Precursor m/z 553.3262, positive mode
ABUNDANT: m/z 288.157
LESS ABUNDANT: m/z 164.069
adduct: [2M+Na]+
neutral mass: 265.1678
formula: C15H23NO3
precursor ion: C30H46N2NaO6+
fragments: 288.157 C15H23NNaO3+, 164.069 C7H11NNaO2+
smiles: O=C(C1CCCOC1)N1CC2(CCCO2)C1C1CC1
instrument: Bruker timsTOF Pro 2
collision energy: 60 eV
ccs: 241.4
